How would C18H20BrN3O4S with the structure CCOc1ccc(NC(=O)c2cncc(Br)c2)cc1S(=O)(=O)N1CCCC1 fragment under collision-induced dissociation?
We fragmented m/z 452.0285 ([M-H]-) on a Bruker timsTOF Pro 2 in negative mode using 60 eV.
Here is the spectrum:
big peaks (above 30% of base peak): 78.919	134.025
mid-size peaks (5-30%): 289.968	288.961	267.044	106.030	304.960
small peaks (below 5%): 267.048	149.015	210.045	78.035	106.034
